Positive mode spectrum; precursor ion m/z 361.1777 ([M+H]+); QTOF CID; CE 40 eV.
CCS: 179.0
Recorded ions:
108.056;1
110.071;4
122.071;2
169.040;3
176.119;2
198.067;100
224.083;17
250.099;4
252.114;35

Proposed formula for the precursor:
C20H21N6O+
Formula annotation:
C20H20N6O
Total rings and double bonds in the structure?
14
Molecular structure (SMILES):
CN(c1cccnn1)C1CCN(c2ncnc3c2oc2ccccc23)CC1
